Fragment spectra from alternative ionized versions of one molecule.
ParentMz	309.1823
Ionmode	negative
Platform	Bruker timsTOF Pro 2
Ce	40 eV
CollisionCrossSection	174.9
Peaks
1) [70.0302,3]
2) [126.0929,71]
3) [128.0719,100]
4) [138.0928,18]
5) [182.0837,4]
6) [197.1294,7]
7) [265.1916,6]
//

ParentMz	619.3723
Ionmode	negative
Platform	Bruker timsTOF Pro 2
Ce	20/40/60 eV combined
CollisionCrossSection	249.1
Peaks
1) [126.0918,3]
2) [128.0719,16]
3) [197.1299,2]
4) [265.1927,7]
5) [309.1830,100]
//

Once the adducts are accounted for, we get 310.1896 from 309.1823 as [M-H]-, 310.1898 from 619.3723 as [2M-H]-.
1. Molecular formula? C16H26N2O4
2. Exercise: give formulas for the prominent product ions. from the [2M-H]- precursor, 309.1830 C16H25N2O4-; 265.1927 C15H25N2O2-; 128.0719 C6H10NO2-
3. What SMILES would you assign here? O=C(O)C1CCCN(C(=O)CCNC(=O)C2CCCCC2)C1
